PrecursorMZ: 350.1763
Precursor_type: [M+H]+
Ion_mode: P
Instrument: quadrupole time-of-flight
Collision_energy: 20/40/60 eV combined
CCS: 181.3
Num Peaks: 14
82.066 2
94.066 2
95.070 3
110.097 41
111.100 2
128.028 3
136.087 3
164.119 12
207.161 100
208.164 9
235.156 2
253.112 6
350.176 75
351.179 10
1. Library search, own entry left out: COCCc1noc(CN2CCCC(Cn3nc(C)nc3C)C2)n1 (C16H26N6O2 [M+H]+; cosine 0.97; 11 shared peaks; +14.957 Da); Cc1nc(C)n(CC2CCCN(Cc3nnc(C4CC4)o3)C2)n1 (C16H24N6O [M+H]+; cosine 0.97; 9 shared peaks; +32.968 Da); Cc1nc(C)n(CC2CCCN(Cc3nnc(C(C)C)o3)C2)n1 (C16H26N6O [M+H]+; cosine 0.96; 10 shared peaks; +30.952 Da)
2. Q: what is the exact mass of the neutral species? 349.1685
3. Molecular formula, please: C15H23N7OS
4. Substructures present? amide, tertiary amine, piperidine
5. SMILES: Cc1nnc(NC(=O)CN2CCCC(Cn3nc(C)nc3C)C2)s1
